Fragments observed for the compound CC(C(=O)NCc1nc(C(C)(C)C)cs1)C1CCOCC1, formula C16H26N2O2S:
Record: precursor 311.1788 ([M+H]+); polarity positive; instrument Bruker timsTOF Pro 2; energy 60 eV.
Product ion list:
83.0496 / 100 = C5H7O+
97.0653 / 44 = C6H9O+
99.0265 / 41
113.0426 / 32
154.0695 / 30 = C8H12NS+
93.0706 / 14 = C7H9+
95.0859 / 14 = C7H11+
79.0547 / 12 = C6H7+
139.0456 / 12 = C7H9NS+
77.0389 / 11 = C6H5+
91.0549 / 6 = C7H7+
108.0814 / 6 = C7H10N+
127.0581 / 5
121.0888 / 3 = C8H11N+
81.0697 / 3 = C6H9+
94.0654 / 2 = C6H8N+
